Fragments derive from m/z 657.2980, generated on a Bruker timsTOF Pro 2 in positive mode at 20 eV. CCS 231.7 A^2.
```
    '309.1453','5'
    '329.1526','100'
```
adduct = [2M+H]+
formula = C16H17FN6O
precursor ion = C32H35F2N12O2+
